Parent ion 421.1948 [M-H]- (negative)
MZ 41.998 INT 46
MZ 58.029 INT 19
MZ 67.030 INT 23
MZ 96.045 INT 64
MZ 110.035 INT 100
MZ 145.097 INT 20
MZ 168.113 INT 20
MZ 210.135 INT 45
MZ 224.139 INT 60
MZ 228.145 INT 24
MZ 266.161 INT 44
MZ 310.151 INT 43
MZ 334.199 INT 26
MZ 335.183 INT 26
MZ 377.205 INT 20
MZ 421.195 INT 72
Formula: C17H26N8O5
Diagnostic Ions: 41.998 = cyanate
Class: Organic acids and derivatives / Carboxylic acids and derivatives
Np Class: Carbohydrates / Nucleosides / Pyrimidine nucleos(t)ides
Smiles: CN(CCC(N)CC(=O)NC1C=CC(n2ccc(N)nc2=O)OC1C(=O)O)C(=N)N
Name: Blasticidin S
Reported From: Streptomyces griseochromogenes, Streptomyces morookaense, Streptomyces lividans and others
Instrument: Orbitrap ID-X
Collision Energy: NCE 20/30/60 merged
